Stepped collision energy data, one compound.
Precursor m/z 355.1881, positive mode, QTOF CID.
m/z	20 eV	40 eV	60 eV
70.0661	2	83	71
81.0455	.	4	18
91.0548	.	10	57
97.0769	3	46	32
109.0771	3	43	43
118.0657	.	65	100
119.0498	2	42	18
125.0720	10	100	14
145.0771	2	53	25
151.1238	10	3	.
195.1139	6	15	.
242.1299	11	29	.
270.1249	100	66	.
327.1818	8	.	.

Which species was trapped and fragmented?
[M+H]+
Which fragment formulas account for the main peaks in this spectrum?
195.1139 C10H15N2O2+, 151.1238 C9H15N2+, 125.0720 C6H9N2O+, 119.0498 C8H7O+, 118.0657 C8H8N+, 109.0771 C6H9N2+, 97.0769 C5H9N2+, 91.0548 C7H7+
What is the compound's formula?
C18H22N6O2
What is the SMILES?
Cc1ccc(-c2nnn(CC(=O)N3CCCC3C(=O)NC3CC3)n2)cc1
Name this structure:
N-cyclopropyl-1-{2-[5-(4-methylphenyl)-2H-1,2,3,4-tetrazol-2-yl]acetyl}pyrrolidine-2-carboxamide
